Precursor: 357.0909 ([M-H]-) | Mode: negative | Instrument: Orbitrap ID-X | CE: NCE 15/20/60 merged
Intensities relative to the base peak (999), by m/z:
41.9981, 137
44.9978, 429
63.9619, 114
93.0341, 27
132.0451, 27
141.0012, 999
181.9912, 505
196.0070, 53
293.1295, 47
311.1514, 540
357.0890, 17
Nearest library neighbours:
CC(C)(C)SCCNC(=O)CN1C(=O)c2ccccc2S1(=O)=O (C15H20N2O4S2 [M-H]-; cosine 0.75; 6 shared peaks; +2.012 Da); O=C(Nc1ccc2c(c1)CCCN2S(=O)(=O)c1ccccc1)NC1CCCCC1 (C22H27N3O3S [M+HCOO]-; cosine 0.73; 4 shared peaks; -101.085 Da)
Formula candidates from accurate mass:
C18H18N2O4S (-1.5 ppm), C12H17F3N2O7 (-1.7 ppm), C18H24ClFS2 (-2.9 ppm), C14H11F5N6 (+4.6 ppm); 63 CHNOPSFCl formulas within 5 ppm
What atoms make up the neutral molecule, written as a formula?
C18H18N2O4S
Assigned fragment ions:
181.9912 C7H4NO3S-; 141.0012 C6H5O2S-; 41.9981 CNO-
Hydrogen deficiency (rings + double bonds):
11
Structure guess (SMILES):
CC(Cc1ccccc1)NC(=O)CN1C(=O)c2ccccc2S1(=O)=O
